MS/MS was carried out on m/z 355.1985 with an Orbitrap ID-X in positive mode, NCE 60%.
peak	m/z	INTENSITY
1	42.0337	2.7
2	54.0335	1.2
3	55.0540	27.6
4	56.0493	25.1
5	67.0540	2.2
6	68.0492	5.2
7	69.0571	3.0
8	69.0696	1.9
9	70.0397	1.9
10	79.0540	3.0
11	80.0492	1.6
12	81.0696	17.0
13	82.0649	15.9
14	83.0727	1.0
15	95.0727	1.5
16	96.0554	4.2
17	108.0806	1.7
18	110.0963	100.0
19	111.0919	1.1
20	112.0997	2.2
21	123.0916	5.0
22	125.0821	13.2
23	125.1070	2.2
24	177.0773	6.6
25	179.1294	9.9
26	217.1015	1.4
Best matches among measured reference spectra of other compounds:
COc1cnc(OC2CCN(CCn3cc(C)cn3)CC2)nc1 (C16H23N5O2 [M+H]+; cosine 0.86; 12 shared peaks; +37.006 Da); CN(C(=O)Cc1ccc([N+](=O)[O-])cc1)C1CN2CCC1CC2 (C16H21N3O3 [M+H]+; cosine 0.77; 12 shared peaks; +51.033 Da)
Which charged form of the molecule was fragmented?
[M+H]+
Candidate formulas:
C9H23F5N8O (-0.8 ppm), C16H32ClFN2OS (+1.2 ppm), C17H22N8O (-1.2 ppm), C14H31N2O6P (-2.1 ppm), C19H31ClN2S (+4.4 ppm); 20 CHNOPSFCl formulas within 5 ppm
Neutral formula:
C17H22N8O
Give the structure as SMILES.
c1cnn(CCN2CCC(Oc3ncc(-c4cnn(C)c4)cn3)CC2)n1
